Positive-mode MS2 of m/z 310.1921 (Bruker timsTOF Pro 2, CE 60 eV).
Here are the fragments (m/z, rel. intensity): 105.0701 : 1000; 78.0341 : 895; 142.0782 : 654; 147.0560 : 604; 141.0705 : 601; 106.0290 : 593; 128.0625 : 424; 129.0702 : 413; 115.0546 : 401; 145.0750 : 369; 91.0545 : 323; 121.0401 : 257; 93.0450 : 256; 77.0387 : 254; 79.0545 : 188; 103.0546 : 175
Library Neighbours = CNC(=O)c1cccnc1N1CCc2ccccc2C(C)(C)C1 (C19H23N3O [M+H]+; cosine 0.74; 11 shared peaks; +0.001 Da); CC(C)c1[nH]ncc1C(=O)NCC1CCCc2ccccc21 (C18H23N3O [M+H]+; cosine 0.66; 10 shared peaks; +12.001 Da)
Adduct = [M+H]+
Candidate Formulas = C19H23N3O (+2.3 ppm), C9H21F2N9O (+3.6 ppm), C11H27N5O3S (+4.4 ppm), C14H23F4N3 (+6.5 ppm), C16H27N3OS (-8.6 ppm); 16 CHNOPSFCl formulas within 10 ppm
Formula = C19H23N3O
Fragments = 147.0560 C8H7N2O+, 142.0782 C11H10+, 141.0705 C11H9+, 129.0702 C10H9+, 128.0625 C10H8+, 106.0290 C6H4NO+, 105.0701 C8H9+, 78.0341 C5H4N+
Smiles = CNC(=O)c1cccnc1N1CC(c2ccccc2C)CC1C
